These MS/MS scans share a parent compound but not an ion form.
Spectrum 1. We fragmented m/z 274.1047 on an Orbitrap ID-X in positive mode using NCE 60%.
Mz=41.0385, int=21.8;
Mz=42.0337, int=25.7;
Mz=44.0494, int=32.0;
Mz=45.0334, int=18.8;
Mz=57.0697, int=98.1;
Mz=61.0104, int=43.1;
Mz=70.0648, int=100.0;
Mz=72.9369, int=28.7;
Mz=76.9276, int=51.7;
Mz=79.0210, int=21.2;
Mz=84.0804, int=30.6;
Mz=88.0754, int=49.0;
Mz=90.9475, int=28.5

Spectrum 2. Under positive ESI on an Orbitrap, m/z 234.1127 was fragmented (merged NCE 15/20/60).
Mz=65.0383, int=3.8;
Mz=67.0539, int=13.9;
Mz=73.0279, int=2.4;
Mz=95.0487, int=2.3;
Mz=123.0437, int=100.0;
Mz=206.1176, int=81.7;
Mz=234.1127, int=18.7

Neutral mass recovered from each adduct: 251.1155 from 274.1047 as [M+Na]+, 251.1160 from 234.1127 as [M+H-H2O]+.
Question: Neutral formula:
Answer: C13H17NO4
Question: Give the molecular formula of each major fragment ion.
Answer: from the [M+H-H2O]+ precursor, 206.1176 C12H16NO2+; 123.0437 C7H7O2+; 67.0539 C5H7+; 65.0383 C5H5+
Question: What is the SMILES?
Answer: Cc1cc(C)oc1C(=O)N1CCCCC1C(=O)O
